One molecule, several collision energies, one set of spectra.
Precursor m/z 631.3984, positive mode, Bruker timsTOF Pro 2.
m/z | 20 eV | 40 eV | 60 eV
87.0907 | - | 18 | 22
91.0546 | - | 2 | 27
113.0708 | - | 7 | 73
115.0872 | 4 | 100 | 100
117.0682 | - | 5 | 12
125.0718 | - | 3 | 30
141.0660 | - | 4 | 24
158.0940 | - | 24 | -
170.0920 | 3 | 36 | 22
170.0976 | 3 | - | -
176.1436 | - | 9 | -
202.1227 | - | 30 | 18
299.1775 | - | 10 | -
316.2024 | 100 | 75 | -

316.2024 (C18H26N3O2+) dominates at low energy and 115.0872 (C5H11N2O+) at high energy.
Precursor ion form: [2M+H]+
Note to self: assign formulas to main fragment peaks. 316.2024 C18H26N3O2+, 202.1227 C13H16NO+, 170.0920 C7H12N3O2+, 158.0940 C6H12N3O2+, 141.0660 C6H9N2O2+, 125.0718 C6H9N2O+, 115.0872 C5H11N2O+, 113.0708 C5H9N2O+
Give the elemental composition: C18H25N3O2
Structure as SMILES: O=C1CN(C(=O)NCCC2CC2Cc2ccccc2)CCCN1
